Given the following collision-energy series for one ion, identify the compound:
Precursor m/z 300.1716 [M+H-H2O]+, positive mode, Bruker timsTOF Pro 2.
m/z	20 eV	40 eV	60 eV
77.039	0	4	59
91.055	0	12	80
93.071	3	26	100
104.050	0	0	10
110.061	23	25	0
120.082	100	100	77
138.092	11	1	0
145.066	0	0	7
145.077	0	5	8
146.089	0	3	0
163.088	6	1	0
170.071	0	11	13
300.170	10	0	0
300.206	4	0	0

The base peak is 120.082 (C8H10N+) when the collision energy is low and 93.071 (C7H9+) when it is high.
1. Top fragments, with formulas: 138.092 C8H12NO+, 120.082 C8H10N+, 110.061 C6H8NO+, 93.071 C7H9+, 91.055 C7H7+, 77.039 C6H5+
2. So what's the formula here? C17H23N3O3
3. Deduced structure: N(Cc1ccccc1CO)C(=O)NCc1c(CC)noc1CC
